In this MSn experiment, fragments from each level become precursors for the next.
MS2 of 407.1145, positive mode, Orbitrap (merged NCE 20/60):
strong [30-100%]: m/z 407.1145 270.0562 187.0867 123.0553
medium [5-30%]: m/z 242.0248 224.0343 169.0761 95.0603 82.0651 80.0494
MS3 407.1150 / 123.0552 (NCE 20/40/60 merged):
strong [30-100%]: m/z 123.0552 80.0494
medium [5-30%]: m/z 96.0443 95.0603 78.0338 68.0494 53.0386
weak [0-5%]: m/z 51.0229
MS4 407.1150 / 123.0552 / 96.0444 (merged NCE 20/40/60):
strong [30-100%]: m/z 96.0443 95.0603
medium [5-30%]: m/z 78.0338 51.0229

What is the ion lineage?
C19H18F3N4OS+, minus C13H11F3N2S gives C6H7N2O+, minus CHN gives C5H6NO+
ADDUCT	[M+H]+
FORMULA	C19H17F3N4OS
SMILES	NC(=O)c1cnccc1N1CCC(c2nc3cc(C(F)(F)F)ccc3s2)CC1
